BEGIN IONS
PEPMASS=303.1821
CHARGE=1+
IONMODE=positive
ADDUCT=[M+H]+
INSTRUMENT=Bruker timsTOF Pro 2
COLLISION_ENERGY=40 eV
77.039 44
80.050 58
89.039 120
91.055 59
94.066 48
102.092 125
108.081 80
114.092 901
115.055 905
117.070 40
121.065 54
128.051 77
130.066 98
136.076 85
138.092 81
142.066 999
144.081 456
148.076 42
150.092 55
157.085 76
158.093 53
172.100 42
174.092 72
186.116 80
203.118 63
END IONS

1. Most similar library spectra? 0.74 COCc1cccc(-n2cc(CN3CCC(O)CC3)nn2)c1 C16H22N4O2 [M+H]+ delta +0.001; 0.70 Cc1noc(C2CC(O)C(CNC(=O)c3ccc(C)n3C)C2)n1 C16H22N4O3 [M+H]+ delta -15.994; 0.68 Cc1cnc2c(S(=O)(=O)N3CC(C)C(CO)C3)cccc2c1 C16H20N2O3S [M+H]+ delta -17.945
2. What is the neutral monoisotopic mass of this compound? 302.1743
3. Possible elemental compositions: C11H25F3N4S (-1.3 ppm), C16H22N4O2 (+1.8 ppm), C9H19FN10O (+6.9 ppm), C13H26N4O2S (-9.3 ppm), C14H21F3N4 (+9.9 ppm); 16 CHNOPSFCl formulas within 10 ppm
4. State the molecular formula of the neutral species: C16H22N4O2
5. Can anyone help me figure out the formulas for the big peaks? 114.092 C6H12NO+, 102.092 C5H12NO+, 89.039 C7H5+
6. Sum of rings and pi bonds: 8
7. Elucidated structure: COCc1cccc(-n2cc(CN3CCOCC3C)nn2)c1
8. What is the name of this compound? (3R)-4-({1-[3-(methoxymethyl)phenyl]-1H-1,2,3-triazol-4-yl}methyl)-3-methylmorpholine
